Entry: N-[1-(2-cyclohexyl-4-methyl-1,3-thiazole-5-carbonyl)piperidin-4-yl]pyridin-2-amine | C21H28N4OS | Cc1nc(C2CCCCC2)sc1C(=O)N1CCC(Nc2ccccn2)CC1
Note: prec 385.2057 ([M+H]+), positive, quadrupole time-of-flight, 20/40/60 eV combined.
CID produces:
(98.0070, 0.09) [C4H4NS+] (126.0021, 0.04) [C5H4NOS+] (180.0850, 0.40) [C10H14NS+] (204.1142, 0.05) [C11H14N3O+] (208.0802, 1.00) [C11H14NOS+] (385.2075, 0.85) [C21H29N4OS+]
Collision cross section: 197.1
